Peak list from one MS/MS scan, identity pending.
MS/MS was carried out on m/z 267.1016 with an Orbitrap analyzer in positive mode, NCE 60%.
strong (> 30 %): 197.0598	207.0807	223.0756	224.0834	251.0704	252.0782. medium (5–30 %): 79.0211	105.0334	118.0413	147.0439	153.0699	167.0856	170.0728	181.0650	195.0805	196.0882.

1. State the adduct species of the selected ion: [M]+
2. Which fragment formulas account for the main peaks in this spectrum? 252.0782 C16H12O3+; 251.0704 C16H11O3+; 224.0834 C15H12O2+; 223.0756 C15H11O2+; 207.0807 C15H11O+
3. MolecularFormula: C17H15O3+
4. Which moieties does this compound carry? phenol; methoxy; benzene ring
5. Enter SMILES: c1cccc(-c2ccc3c(OC)c(C)c(O)cc3[o+]2)c1
6. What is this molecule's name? Dracorhodin
7. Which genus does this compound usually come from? Calamus
